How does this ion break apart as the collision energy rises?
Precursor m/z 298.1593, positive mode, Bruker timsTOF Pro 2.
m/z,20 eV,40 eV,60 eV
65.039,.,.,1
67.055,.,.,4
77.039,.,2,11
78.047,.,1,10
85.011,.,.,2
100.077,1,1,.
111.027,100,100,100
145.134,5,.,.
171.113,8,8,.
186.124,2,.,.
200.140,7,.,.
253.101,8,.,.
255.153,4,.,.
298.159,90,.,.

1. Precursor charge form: [M+H]+
2. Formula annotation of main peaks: 111.027 C6H7S+
3. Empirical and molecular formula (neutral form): C14H23N3O2S
4. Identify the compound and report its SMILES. Cc1csc(CNC(=O)N2CCOC(CN(C)C)C2)c1
